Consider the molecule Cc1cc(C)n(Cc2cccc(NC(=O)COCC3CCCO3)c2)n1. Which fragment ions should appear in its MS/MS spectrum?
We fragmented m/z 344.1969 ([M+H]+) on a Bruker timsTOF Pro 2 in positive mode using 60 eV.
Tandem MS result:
strong (>30%): 120.0815 91.0550
medium (5-30%): 93.0703 108.0816 93.0579 118.0657 77.0392 133.0534 131.0739 105.0705 105.0575 146.0607 103.0547 106.0657 130.0658
Ion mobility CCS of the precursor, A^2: 183.3
